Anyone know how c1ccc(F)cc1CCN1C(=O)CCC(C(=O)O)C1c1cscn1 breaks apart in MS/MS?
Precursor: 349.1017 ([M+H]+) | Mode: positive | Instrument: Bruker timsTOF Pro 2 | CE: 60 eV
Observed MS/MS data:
Peak m/z,Height,assignment
103.055,100,C8H7+
109.011,53,
123.061,44,C8H8F+
136.022,41,
77.039,33,C6H5+
97.011,26,
138.002,25,
124.022,24,C6H6NS+
164.017,14,
192.013,14,
123.014,13,
138.038,11,
110.009,10,
98.007,8,
111.027,7,
Collision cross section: 172.7
